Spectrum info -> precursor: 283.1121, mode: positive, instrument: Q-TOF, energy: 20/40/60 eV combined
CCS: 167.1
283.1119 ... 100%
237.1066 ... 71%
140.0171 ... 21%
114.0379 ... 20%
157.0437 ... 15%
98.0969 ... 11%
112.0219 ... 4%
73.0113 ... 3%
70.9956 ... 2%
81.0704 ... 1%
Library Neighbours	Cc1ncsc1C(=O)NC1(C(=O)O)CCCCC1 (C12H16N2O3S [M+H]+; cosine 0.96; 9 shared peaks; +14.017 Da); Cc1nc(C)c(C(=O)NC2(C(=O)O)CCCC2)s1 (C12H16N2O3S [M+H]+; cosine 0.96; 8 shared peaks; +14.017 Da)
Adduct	[M+H]+
Candidate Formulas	C9H17F2N4O2P (-3.2 ppm), C13H18N2O3S (+3.6 ppm), C11H20FO5P (+5.6 ppm), C8H16F2N6OS (-9.3 ppm), C14H19O4P (+9.7 ppm); 31 CHNOPSFCl formulas within 10 ppm
Formula	C13H18N2O3S
Fragments	237.1066 C12H17N2OS+, 140.0171 C6H6NOS+, 114.0379 C5H8NS+
Groups	carboxylic acid, amide, thiazole
Name	1-(2,4-dimethyl-1,3-thiazole-5-amido)cyclohexane-1-carboxylic acid
Smiles	Cc1nc(C)c(C(=O)NC2(C(=O)O)CCCCC2)s1
